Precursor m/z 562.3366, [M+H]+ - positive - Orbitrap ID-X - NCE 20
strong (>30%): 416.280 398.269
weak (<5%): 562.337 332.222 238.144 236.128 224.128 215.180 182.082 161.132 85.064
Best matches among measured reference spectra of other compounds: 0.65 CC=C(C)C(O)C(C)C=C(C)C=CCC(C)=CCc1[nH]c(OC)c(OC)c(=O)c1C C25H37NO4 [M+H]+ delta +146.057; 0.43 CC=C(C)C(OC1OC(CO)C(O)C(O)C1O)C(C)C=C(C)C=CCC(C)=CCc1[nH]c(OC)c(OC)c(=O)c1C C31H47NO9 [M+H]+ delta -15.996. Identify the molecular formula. C31H47NO8. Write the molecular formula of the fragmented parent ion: C31H48NO8+. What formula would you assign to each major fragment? 416.280 C25H38NO4+, 398.269 C25H36NO3+, 332.222 C20H30NO3+, 161.132 C12H17+. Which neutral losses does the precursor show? C6H10O4 (an anhydro-deoxyhexose) to 416.280. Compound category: Prenol lipids / Sesquiterpenoids. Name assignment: 3'-Deoxytalopiericidin A1. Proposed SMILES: CC=C(C)C(O)C(C)C=C(C)C=CCC(C)=CCc1nc(OC)c(OC)c(OC2OC(C)C(O)C(O)C2O)c1C.
